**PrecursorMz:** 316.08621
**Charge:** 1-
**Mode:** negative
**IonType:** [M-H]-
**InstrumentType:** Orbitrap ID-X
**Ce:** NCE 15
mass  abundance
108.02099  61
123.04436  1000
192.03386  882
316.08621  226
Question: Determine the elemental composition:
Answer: C14H15N5O2S
Question: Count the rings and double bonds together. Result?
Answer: 10
Question: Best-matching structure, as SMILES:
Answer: COc1ccccc1OCCSc1nc2ncnc(N)c2[nH]1
